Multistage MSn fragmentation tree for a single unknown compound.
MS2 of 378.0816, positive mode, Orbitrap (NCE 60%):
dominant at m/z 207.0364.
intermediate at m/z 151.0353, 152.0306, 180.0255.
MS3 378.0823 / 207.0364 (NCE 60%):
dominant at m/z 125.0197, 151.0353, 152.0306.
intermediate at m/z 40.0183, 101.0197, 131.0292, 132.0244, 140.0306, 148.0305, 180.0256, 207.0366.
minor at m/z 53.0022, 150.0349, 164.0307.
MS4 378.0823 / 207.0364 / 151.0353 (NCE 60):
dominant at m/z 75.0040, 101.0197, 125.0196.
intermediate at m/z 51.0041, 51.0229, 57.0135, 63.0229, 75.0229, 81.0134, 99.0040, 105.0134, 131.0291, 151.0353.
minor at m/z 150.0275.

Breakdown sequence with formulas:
C18H15ClF2N3O2+, minus C8H10ClNO gives C10H5F2N2O+, minus CN2O gives C9H5F2+
Ionized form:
[M+H]+
Give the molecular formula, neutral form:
C18H14ClF2N3O2
Predicted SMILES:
O=C(NCC(O)c1cccc(Cl)c1)c1cn[nH]c1-c1c(F)cccc1F
